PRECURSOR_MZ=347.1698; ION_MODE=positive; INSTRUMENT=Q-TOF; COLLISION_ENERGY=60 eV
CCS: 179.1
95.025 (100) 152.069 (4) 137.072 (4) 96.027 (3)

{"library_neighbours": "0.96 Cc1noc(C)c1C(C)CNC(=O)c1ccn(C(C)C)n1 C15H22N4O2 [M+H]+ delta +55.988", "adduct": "[M+H]+", "candidate_formulas": "C10H27FN6O2S2 (+1.2 ppm), C15H21F3N4O2 (+2.5 ppm), C10H22N10O2S (-6.6 ppm), C21H19FN4 (+9.1 ppm); 57 CHNOPSFCl formulas within 10 ppm", "formula": "C15H21F3N4O2", "fragments": "152.069 C6H9F3N+", "smiles": "CC(=O)N1CC(NC(=O)c2cnn(C(C)C)c2)CCC1C(F)(F)F"}
